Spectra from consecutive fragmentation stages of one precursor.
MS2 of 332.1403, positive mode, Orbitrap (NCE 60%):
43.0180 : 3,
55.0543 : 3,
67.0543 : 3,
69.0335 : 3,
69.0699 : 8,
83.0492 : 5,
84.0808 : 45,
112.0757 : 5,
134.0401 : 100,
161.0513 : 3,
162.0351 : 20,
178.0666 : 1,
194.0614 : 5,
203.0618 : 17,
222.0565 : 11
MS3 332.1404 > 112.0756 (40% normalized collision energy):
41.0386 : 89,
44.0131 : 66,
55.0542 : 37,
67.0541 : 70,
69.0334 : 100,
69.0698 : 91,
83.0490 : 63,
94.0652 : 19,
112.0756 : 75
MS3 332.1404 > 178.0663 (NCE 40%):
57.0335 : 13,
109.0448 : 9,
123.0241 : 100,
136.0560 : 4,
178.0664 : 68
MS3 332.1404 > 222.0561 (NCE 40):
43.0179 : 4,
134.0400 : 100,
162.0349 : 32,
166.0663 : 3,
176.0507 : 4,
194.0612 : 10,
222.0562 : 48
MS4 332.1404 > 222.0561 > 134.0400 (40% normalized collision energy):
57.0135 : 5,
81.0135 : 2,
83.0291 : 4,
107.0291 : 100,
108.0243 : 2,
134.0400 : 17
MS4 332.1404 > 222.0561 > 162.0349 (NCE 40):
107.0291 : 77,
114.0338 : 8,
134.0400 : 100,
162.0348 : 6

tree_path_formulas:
C17H19FN3O3+ -(C11H9FN2O2)-> C6H10NO+
C17H19FN3O3+ -(C7H10N2O2)-> C10H9FNO+
Anyone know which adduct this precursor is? [M+H]+
Which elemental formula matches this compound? C17H18FN3O3
Write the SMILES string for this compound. Cc1oc(-c2ccccc2F)nc1C(=O)NC1C(=O)NCCC1C
